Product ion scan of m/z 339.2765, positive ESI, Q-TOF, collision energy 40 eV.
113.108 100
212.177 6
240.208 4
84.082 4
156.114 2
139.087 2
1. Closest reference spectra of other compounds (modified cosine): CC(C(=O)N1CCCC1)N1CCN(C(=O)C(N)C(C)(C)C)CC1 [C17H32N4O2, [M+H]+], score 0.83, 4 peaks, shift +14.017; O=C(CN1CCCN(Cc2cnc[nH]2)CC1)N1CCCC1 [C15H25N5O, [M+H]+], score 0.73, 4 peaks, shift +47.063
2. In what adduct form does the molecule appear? [M+H]+
3. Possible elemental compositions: C18H34N4O2 (+3.1 ppm), C13H35ClN8 (+5.6 ppm), C13H32F2N8 (-7.6 ppm), C11H31FN10O (+7.7 ppm), C23H34N2 (-8.8 ppm); 7 CHNOPSFCl formulas within 10 ppm
4. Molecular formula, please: C18H34N4O2
5. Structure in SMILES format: CC(C(=O)N1CCCCCC1)N1CCN(C(=O)NC(C)(C)C)CC1
